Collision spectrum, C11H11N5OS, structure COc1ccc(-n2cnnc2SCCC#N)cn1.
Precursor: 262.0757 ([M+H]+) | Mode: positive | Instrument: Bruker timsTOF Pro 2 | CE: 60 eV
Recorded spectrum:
strong (>30%): 80.0381 107.0487 124.0097 135.0435 152.0049
medium (5-30%): 91.0302 93.0460 108.0460 [C6H6NO+] 109.0406 118.0408 121.0408 123.0020 124.9937 126.0015 135.0019 150.0669
